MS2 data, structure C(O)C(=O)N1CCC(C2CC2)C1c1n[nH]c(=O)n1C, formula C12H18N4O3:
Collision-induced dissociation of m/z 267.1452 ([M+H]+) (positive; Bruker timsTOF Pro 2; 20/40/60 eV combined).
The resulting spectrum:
68.0506:4[C4H6N+] 77.0396:4[C6H5+] 79.0550:4[C6H7+] 81.0707:7[C6H9+] 91.0551:3[C7H7+] 93.0707:4[C7H9+] 100.0512:29[C3H6N3O+] 110.0971:100[C7H12N+] 112.0512:8[C4H6N3O+] 150.0668:2[C7H8N3O+] 158.0568:3 164.0824:3[C8H10N3O+] 168.1025:42[C9H14NO2+] 180.1140:10[C9H14N3O+] 192.1140:32[C10H14N3O+] 209.1407:7[C10H17N4O+] 267.1455:70[C12H19N4O3+]
